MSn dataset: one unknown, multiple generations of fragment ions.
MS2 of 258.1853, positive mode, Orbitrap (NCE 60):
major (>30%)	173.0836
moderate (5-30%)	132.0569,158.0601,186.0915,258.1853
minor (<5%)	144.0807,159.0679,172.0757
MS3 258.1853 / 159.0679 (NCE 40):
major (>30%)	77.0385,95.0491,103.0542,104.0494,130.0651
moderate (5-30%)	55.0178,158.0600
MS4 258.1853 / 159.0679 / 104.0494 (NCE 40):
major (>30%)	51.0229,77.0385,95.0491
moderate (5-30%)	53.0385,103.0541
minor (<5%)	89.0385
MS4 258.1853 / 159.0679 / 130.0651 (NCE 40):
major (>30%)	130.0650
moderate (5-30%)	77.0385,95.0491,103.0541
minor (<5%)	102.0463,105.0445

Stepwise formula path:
C17H24NO+, minus C7H15 gives C10H9NO+, minus CHO gives C9H8N+
Selected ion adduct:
[M+H]+
What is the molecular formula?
C17H23NO
Output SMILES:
CCCCCCCc1cc(=O)c2ccccc2n1C
Compound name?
Schinifoline
Organisms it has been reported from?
Zanthoxylum schinifolium, Zanthoxylum simulans
